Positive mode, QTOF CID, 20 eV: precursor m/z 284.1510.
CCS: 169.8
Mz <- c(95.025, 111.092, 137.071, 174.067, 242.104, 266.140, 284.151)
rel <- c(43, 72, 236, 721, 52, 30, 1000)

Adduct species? [M+H]+. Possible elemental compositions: C7H19ClFN9 (+0.4 ppm), C15H17N5O (+1.5 ppm), C15H25NS2 (+3.1 ppm), C11H25NO5S (-5.7 ppm), C10H17F4N5 (+6.1 ppm); 17 CHNOPSFCl formulas within 10 ppm. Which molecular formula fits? C15H17N5O. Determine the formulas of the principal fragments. 242.104 C12H12N5O+; 174.067 C9H8N3O+; 137.071 C7H9N2O+; 111.092 C6H11N2+; 95.025 C4H3N2O+. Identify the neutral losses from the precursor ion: C3H6 (propene) to 242.104. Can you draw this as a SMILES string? CCCn1nccc1C(=O)Nc1nc2ccccc2n1C.
